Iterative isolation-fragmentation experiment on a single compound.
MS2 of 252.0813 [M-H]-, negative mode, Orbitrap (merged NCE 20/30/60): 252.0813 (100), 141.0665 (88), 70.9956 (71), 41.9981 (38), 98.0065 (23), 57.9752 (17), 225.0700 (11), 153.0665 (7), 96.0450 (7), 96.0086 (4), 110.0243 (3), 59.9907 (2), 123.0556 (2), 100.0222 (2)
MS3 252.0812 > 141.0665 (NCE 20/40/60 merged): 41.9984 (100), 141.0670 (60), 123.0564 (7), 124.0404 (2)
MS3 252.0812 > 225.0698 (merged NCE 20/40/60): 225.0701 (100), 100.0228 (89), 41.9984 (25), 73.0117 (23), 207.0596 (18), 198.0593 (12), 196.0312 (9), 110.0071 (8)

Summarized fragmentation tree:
C11H14N3O2S- -(C5H5NS)-> C6H9N2O2-
C11H14N3O2S- -(CHN)-> C10H13N2O2S-
What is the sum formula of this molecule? C11H15N3O2S. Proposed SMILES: Cc1ncsc1CNC(=O)C1CCNC(=O)C1.
